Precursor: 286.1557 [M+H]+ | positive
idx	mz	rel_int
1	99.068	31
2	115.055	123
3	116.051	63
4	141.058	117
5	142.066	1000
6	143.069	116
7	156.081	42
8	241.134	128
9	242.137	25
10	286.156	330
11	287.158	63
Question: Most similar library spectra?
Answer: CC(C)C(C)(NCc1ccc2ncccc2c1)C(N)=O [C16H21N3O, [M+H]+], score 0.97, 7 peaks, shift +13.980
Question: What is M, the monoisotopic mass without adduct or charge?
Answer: 285.1477
Question: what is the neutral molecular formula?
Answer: C16H19N3O2
Question: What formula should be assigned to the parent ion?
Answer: C16H20N3O2+
Question: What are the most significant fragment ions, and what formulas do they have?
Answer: 241.134 C15H17N2O+; 156.081 C11H10N+; 142.066 C10H8N+; 141.058 C10H7N+; 99.068 C5H9NO+
Question: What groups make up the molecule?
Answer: amide; tertiary amine; benzene ring; pyridine; morpholine
Question: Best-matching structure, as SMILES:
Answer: CC1OCCN(Cc2cccc3cccnc23)C1C(N)=O
Question: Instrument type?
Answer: Bruker timsTOF Pro 2
Question: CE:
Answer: stepped 20/40/60 eV
Question: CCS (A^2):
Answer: 159.7
